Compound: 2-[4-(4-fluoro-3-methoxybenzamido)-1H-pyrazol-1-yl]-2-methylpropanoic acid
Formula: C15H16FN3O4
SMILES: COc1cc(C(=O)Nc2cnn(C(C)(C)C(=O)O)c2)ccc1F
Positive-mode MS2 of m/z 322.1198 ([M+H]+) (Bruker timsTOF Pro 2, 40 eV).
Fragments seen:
* 125.041/10
* 153.036/100
* 236.084/10
* 276.116/6
